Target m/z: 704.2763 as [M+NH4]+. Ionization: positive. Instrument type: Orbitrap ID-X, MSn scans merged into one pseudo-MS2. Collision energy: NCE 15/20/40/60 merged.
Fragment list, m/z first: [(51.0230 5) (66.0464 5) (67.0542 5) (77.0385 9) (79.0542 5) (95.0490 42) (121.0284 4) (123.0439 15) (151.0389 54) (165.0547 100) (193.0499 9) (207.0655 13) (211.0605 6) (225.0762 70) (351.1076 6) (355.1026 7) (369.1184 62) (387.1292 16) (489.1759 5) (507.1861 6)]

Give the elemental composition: C31H42O17. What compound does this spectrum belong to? Nuezhenide. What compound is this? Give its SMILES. CC=C1C(OC2OC(CO)C(O)C(O)C2O)OC=C(C(=O)OC)C1CC(=O)OCC1OC(OCCc2ccc(O)cc2)C(O)C(O)C1O.
